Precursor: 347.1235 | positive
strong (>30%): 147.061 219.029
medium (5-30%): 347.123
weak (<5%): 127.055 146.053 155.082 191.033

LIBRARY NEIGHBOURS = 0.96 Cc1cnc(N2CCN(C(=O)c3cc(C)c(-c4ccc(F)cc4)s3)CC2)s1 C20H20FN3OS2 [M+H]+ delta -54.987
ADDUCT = [M+H]+
NEUTRAL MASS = 346.1151
CANDIDATE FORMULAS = C13H14F4N6O (-0.9 ppm), C18H19FN2O2S (+3.2 ppm), C10H24ClFN6S2 (-4.1 ppm), C12H22Cl2F2N4O (+6.8 ppm), C15H15FN6O3 (-7.9 ppm); 87 CHNOPSFCl formulas within 10 ppm
FORMULA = C18H19FN2O2S
GROUPS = amide; benzene ring; piperidine; thiophene; aryl fluoride
SMILES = Cc1cc(C(=O)N2CCC(C(N)=O)CC2)sc1-c1ccc(F)cc1
NAME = 1-[5-(4-fluorophenyl)-4-methylthiophene-2-carbonyl]piperidine-4-carboxamide
INSTRUMENT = Bruker timsTOF Pro 2
COLLISION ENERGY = 20/40/60 eV combined
CCS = 185.2
